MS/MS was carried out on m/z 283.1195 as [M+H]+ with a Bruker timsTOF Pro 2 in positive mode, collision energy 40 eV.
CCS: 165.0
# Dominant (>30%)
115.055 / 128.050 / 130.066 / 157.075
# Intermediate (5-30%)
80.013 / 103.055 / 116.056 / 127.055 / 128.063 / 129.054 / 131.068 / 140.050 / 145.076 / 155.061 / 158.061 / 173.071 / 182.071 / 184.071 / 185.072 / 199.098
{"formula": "C15H14N4O2", "smiles": "CCc1nc(Cn2nc(-c3ccccc3)ccc2=O)no1", "name": "2-[(5-ethyl-1,2,4-oxadiazol-3-yl)methyl]-6-phenyl-2,3-dihydropyridazin-3-one"}
